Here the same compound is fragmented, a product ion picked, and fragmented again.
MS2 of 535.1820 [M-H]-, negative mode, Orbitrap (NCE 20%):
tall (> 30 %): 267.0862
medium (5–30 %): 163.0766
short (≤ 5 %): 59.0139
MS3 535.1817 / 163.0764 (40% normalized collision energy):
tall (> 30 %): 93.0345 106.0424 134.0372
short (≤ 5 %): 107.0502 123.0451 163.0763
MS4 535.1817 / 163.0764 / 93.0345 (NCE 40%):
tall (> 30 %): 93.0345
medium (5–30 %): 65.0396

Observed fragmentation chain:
C26H31O12-, minus C16H20O10 gives C10H11O2-, minus C4H6O gives C6H5O-
1. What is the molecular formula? C26H32O12
2. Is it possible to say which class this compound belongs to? Organooxygen compounds / Carbohydrates and carbohydrate conjugates
3. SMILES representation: OC1C(O)C(CO)OC(Oc2ccc(COC(=O)C(O)(Cc3ccc(O)cc3)C(C)OC(C)=O)cc2)C1O
